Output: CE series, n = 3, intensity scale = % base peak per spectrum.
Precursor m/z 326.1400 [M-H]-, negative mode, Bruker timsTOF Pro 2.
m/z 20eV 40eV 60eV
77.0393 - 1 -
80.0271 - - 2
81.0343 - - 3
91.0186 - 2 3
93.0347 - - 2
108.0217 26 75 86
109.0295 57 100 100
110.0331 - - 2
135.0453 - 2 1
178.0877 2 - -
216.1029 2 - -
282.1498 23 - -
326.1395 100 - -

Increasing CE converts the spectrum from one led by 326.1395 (C19H20NO4-) to one led by 109.0295 (C6H5O2-).
Assign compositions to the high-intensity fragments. 282.1498 C18H20NO2-; 109.0295 C6H5O2-; 108.0217 C6H4O2-. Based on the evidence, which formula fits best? C19H21NO4. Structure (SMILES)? CCN(Cc1ccccc1C(=O)O)CC1COc2ccccc2O1.
